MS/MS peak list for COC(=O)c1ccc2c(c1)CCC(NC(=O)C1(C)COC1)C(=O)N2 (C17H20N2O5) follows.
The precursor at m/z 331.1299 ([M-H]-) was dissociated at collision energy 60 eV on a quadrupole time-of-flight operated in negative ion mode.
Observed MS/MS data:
<pre>
105.0587	100 C7H7N-
116.0496	6 C8H6N-
117.0599	9 C8H7N-
124.0407	9 C6H6NO2-
131.0369	10
149.0486	28 C8H7NO2-
160.0400	25 C9H6NO2-
164.0728	6 C9H10NO2-
</pre>
